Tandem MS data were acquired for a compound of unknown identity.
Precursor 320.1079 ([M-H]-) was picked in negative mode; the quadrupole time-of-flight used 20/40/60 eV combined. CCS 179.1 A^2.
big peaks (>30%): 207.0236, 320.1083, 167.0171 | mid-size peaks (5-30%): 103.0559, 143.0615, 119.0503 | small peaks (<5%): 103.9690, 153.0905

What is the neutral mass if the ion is [M-H]-? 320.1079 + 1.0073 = 321.1152 Da.
Taking C15H19N3O3S from the 51 candidates at 10 ppm (+1.4 ppm error, RDBE 8).
Interpretation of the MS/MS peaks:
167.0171 C8H7O2S-, loss of C7H11N3O
103.0559 C8H7-, loss of C7H11N3O3S
Fragment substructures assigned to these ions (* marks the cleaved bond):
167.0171 *S(=O)(=O)c1ccc(C=C)cc1
103.0559 *c1ccc(C=C)cc1
Identified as c1(C=C)ccc(S(=O)(=O)Nc2nnc(CCC(C)C)o2)cc1 (molecular formula C15H19N3O3S).
